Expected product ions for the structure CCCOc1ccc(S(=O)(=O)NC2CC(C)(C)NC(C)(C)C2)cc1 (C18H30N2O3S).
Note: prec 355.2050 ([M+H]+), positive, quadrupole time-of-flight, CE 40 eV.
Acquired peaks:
81.0699 10
84.0809 9
93.0339 11
109.0288 22
123.1175 15
135.0810 27
140.1438 18
151.0759 6
156.9962 36
163.0866 15
199.0431 100
282.1159 9
CCS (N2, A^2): 190.3
